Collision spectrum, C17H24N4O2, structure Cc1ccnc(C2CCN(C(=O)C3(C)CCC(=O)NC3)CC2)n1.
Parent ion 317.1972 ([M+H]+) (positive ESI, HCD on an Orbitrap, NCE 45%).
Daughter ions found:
m/z	norm. int.	Annotation
55.018	16	C3H3O+
57.070	4	C4H9+
58.028	8	C2H4NO+
69.033	3	C4H5O+
69.070	17	C5H9+
84.080	9	C5H10N+
112.075	79	C6H10NO+
147.091	6	C9H11N2+
161.107	19	C10H13N2+
176.082	11	C9H10N3O+
176.118	12	C10H14N3+
178.134	100	C10H16N3+
190.134	11	C11H16N3+
193.145	5
260.176	10	C15H22N3O+
288.171	3	C16H22N3O2+
